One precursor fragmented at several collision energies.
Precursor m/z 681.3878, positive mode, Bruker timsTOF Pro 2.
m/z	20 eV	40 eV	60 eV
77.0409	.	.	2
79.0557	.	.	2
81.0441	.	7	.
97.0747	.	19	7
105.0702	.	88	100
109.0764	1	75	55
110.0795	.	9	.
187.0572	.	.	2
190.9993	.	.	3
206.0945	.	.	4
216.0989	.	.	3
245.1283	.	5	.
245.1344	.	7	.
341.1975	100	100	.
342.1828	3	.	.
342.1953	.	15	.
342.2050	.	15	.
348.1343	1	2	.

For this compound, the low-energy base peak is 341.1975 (C19H25N4O2+) and the high-energy base peak is 105.0702 (C8H9+).
1. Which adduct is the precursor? [2M+H]+
2. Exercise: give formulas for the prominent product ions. 341.1975 C19H25N4O2+, 109.0764 C6H9N2+, 105.0702 C8H9+
3. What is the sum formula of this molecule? C19H24N4O2
4. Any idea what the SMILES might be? CCn1cc(CNC(=O)C2CC(=O)N(Cc3ccc(C)cc3)C2)cn1
